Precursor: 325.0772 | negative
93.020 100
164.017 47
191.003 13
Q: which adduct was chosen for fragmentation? [M-H]-
Empirical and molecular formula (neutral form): C16H14N4O2S
Annotate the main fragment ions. 191.003 C7H3N4OS-; 164.017 C8H6NOS-
Structure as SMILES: O=C(Cc1csc(-c2nnc[nH]2)n1)OCC=Cc1ccccc1
MS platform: Bruker timsTOF Pro 2
Collision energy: 40 eV
CCS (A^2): 174.7
